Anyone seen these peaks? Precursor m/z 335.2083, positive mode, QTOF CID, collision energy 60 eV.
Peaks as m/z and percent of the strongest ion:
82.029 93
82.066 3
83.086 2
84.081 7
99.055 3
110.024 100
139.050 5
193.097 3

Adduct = [M+H]+
Precursor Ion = C17H27N4O3+
Diagnostic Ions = 84.081 = tetrahydropyridinium (piperidine type)
Formula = C17H26N4O3
Smiles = Cc1cc(C(=O)N2CCC(NC(=O)NC3CCCCC3)CC2)on1
Name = 1-cyclohexyl-3-[1-(3-methyl-1,2-oxazole-5-carbonyl)piperidin-4-yl]urea
